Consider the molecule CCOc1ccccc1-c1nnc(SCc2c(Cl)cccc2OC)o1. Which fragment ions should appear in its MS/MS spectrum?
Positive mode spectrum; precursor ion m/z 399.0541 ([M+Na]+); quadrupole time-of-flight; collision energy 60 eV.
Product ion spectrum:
# s (>30%)
89.038 125.016
# m (5-30%)
91.052 129.029 151.016
